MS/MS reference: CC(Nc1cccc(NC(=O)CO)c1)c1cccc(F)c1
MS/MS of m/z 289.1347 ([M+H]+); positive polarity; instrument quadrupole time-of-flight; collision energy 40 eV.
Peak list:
**high, >30%** 103.0539 109.0755 121.0763 123.0608 163.0636
**mid, 5-30%** 103.0571 120.0432 149.0719
CCS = 169.2
